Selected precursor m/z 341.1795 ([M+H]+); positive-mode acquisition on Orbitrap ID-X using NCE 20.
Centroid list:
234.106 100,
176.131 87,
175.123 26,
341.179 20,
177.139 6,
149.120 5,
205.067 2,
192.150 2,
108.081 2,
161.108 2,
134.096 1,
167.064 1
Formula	C19H24N4S
Groups	aniline nitrogen, benzene ring
Smiles	Cc1cccc(NC(=S)NN=Cc2ccc(N(CC)CC)cc2)c1
